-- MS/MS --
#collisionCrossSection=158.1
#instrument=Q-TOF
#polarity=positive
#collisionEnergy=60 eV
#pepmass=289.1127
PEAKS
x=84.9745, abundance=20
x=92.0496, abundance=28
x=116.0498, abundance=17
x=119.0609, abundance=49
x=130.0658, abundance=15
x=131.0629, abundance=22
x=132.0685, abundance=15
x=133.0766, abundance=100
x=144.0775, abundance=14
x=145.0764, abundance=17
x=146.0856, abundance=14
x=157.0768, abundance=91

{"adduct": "[M+H]+", "formula": "C14H16N4OS", "smiles": "CC1CCN(C)c2ccccc2N1C(=O)c1csnn1", "name": "2,5-dimethyl-1-(1,2,3-thiadiazole-4-carbonyl)-2,3,4,5-tetrahydro-1H-1,5-benzodiazepine"}
